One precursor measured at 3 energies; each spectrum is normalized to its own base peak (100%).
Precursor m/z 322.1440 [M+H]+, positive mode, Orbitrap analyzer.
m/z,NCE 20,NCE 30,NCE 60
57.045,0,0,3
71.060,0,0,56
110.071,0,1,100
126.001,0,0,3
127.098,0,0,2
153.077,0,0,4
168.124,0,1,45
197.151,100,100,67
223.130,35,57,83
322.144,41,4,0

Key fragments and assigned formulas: 223.130 C9H15N6O+; 197.151 C8H17N6+; 168.124 C7H14N5+
Formula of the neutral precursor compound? C13H19N7OS
Best-matching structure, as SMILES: CN(C)c1nc(CNC(=O)Nc2cccs2)nc(N(C)C)n1
